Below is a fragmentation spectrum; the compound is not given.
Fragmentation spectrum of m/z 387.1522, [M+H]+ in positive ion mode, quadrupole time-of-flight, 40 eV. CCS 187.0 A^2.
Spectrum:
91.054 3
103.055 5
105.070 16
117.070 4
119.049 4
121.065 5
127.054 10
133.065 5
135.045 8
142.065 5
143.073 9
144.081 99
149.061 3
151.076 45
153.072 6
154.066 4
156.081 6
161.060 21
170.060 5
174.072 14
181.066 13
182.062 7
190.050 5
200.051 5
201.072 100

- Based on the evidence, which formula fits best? C21H20F2N2O3
- Functional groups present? methoxy; urea; benzene ring
- Resolved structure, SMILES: C(Cc1ccc(OC(F)F)c(OC)c1)NC(=O)Nc1cccc2ccccc12
